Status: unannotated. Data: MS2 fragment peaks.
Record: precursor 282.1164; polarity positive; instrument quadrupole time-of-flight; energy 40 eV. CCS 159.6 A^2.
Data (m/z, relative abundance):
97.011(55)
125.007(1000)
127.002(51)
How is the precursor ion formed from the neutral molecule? [M+H]+. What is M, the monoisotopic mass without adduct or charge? 281.1086. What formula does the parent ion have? C14H20NO3S+. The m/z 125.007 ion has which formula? C6H5OS+. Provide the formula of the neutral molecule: C14H19NO3S. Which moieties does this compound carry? ester; amide; methoxy; thiophene. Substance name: methyl 1-(3-methylthiophene-2-amido)cyclohexane-1-carboxylate. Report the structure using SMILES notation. COC(=O)C1(NC(=O)c2sccc2C)CCCCC1.
